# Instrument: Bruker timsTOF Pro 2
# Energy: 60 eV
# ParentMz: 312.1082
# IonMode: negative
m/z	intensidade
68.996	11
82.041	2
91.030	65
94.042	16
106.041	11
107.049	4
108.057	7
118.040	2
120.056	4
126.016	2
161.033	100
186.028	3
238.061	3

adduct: [M-H]-
candidate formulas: C13H14F3N5O (+1.4 ppm), C12H21F2NO4S (-1.5 ppm), C8H17F2N7O2S (+7.1 ppm); 38 CHNOPSFCl formulas within 10 ppm
formula: C13H14F3N5O
smiles: COC1CC(c2ncn[nH]2)N(c2cccc(C(F)(F)F)n2)C1
